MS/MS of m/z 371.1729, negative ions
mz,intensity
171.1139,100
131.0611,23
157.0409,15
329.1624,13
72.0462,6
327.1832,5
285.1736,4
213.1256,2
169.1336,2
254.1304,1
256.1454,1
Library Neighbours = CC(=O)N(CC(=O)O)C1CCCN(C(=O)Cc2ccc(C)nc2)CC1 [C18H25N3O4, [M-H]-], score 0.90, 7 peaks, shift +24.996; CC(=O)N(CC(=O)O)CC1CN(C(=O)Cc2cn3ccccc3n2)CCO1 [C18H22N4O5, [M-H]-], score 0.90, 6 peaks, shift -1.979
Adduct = [M-H]-
Neutral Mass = 372.1798
Candidate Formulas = C19H30ClFN2S (-0.1 ppm), C19H24N4O4 (+1.1 ppm), C17H26F2N4OS (+1.7 ppm); 73 CHNOPSFCl formulas within 10 ppm
Formula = C19H24N4O4
Precursor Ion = C19H23N4O4-
Smiles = CC(=O)N(CC(=O)O)C1CCCN(C(=O)Cc2cn3ccccc3n2)CC1
Instrument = Bruker timsTOF Pro 2
Collision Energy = 40 eV
Ccs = 184.3
